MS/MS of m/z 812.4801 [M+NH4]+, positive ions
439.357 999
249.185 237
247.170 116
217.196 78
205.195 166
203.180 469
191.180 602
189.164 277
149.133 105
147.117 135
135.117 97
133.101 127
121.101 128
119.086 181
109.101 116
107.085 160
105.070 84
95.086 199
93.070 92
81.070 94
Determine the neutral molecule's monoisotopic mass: 794.4453. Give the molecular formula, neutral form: C42H66O14. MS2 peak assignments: 439.357 C30H47O2+; 203.180 C15H23+; 191.180 C14H23+. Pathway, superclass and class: Terpenoids > Triterpenoids. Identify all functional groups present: carboxylic acid; ester; alcohol; glycoside. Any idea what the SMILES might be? CC1(C)CCC2(C(=O)OC3OC(CO)C(O)C(O)C3O)CCC3(C)C(=CCC4C5(C)CCC(OC6OC(C(=O)O)C(O)C(O)C6O)C(C)(C)C5CCC43C)C2C1. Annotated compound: Wedelin. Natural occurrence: Panax japonicus, Chenopodium quinoa, Panax stipuleanatus and 3 more. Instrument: Orbitrap ID-X, MSn scans merged into one pseudo-MS2. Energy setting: NCE 15/20/40/60 merged.
